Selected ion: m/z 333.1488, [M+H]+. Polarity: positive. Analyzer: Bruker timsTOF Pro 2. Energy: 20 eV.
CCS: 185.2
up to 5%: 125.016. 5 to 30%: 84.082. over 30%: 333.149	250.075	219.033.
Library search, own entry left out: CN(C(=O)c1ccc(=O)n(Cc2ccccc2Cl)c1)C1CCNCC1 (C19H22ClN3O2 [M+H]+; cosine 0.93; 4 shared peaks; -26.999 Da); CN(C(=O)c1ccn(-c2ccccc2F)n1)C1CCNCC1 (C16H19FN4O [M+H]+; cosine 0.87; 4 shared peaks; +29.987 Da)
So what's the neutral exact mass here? 332.1404
Formula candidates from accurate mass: C12H18F2N6O3 (+2.0 ppm), C17H21ClN4O (+3.4 ppm), C10H24N2O10 (-4.7 ppm), C12H18F6N4 (-6.1 ppm), C9H22F2N6O3S (-8.1 ppm); 56 CHNOPSFCl formulas within 10 ppm
Write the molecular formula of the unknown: C17H21ClN4O
List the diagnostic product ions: 125.016 = chlorobenzyl; 84.082 = tetrahydropyridinium (piperidine type)
2D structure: CN(C(=O)c1cnn(Cc2ccccc2Cl)c1)C1CCNCC1
